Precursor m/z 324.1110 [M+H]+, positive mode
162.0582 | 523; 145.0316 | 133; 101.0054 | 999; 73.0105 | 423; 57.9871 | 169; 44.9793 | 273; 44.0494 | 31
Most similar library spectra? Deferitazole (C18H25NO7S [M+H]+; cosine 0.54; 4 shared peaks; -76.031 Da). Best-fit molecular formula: C12H21NO7S. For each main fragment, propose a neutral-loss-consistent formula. 162.0582 C6H12NO2S+; 101.0054 C4H5OS+; 73.0105 C3H5S+. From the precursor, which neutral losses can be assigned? C6H10O5 (an anhydrohexose) to 162.0582. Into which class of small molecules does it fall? Lipids and lipid-like molecules > Fatty Acyls. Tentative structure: CSC=CC(=O)NCCOC1OC(CO)C(O)C(O)C1O. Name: Entadamide-a-beta-d-glucopyranoside. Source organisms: Entada rheedei, Entada phaseoloides. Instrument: Orbitrap ID-X, MSn scans merged into one pseudo-MS2. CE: NCE 15/20/40/60 merged.
